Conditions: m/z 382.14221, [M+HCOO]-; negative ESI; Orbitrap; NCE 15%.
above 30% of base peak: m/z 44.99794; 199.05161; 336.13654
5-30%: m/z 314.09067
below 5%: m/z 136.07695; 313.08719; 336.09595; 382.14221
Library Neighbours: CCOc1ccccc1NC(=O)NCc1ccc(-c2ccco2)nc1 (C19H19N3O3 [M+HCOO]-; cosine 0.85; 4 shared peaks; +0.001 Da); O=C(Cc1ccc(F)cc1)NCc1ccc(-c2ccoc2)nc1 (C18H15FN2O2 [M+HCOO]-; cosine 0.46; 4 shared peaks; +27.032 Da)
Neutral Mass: 337.1426
Formula: C19H19N3O3
Fragments: 336.13654 C19H18N3O3-, 199.05161 C11H7N2O2-
Neutral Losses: CH2O2 (formic acid from the adduct) to 336.13654
Smiles: CCOc1ccc(NC(=O)NCc2ccnc(-c3ccco3)c2)cc1
